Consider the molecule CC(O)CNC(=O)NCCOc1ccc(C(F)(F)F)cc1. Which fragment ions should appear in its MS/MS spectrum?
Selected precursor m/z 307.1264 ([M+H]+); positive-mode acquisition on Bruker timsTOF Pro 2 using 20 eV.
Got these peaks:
mz = [76.076, 145.098, 206.079, 289.116, 307.127];
intensity = [76, 5, 100, 19, 13];
ann = ["C3H10NO+", "C6H13N2O2+", "C9H11F3NO+", "C13H16F3N2O2+", "C13H18F3N2O3+"]
CCS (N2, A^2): 170.0
